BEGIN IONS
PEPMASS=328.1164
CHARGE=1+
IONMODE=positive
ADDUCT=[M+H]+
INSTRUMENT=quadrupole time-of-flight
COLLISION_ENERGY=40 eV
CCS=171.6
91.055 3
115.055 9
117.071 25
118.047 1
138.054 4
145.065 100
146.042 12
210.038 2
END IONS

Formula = C16H16F3NO3
Smiles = O=C(c1ccc2c(c1)CCC2)N1CCC(C(=O)O)(C(F)(F)F)C1
